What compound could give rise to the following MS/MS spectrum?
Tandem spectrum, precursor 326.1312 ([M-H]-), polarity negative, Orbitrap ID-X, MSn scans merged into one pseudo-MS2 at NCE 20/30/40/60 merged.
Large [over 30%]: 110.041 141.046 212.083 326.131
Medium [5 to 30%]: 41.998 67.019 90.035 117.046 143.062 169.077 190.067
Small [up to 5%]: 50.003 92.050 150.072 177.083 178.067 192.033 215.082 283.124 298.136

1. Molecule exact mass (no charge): 327.1383
2. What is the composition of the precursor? C18H17FN3O2-
3. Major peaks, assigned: 212.083 C12H10N3O-; 141.046 C9H5N2-; 110.041 C6H5FN-
4. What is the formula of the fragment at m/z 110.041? C6H5FN-
5. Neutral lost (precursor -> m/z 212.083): C6H7FO
6. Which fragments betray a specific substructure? 41.998 = cyanate
7. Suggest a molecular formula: C18H18FN3O2
8. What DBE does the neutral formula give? 11
9. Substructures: lactam, urea, benzene ring, aryl fluoride
10. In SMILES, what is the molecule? O=C(Nc1cccc(F)c1)NC1CCCN(c2ccccc2)C1=O
